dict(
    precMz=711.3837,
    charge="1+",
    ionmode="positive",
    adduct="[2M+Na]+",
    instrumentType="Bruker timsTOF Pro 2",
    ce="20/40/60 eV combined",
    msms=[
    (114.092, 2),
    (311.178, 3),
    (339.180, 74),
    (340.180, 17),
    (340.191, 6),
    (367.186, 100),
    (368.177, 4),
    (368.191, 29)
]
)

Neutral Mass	344.1961
Precursor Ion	C34H48N12NaO4+
Fragments	367.186 C17H24N6NaO2+
Formula	C17H24N6O2
Rdbe	9
Groups	amide; methoxy; tertiary amine; benzene ring; pyrrolidine
Smiles	N1(C)CC(OC)CC1CN(C)C(=O)Cn1nnc(-c2ccccc2)n1
